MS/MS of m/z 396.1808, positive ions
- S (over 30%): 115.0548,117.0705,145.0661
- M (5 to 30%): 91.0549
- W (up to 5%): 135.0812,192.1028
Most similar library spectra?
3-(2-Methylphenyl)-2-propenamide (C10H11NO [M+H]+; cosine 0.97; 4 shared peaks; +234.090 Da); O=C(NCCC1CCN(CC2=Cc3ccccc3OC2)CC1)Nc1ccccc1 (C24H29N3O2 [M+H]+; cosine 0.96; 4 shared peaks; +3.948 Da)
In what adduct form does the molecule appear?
[M+H]+
Formula:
C23H25NO5
Give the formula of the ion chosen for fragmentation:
C23H26NO5+
Compound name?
2-[2-(2,3-dihydro-1H-indene-5-carbonyl)-6,7-dimethoxy-1,2,3,4-tetrahydroisoquinolin-1-yl]acetic acid
Annotated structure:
COc1cc2c(cc1OC)C(CC(=O)O)N(C(=O)c1ccc3c(c1)CCC3)CC2
MS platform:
Bruker timsTOF Pro 2
CE:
60 eV
CCS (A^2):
202.1
